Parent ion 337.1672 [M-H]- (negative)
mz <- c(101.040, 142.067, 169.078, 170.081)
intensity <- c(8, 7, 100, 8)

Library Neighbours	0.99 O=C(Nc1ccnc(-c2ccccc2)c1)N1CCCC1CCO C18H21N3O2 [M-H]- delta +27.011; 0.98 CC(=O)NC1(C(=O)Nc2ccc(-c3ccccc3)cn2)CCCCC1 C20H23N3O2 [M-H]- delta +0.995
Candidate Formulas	C19H22N4O2 (+0.6 ppm), C14H22F4N4O (+4.4 ppm), C13H24F2N4O4 (-6.2 ppm); 37 CHNOPSFCl formulas within 10 ppm
Formula	C19H22N4O2
Precursor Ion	C19H21N4O2-
Fragments	169.078 C11H9N2-
Groups	lactam, urea, benzene ring, pyridine
Name	3-(1-ethyl-2-oxopiperidin-3-yl)-1-(2-phenylpyridin-4-yl)urea
Smiles	CCN1CCCC(NC(=O)Nc2ccnc(-c3ccccc3)c2)C1=O
Instrument	Bruker timsTOF Pro 2
Collision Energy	60 eV
Ccs	191.6
